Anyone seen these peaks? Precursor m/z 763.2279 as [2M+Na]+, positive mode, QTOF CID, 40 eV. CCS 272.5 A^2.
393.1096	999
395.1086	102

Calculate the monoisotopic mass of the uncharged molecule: 370.1199
Molecular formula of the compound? C16H22N2O6S
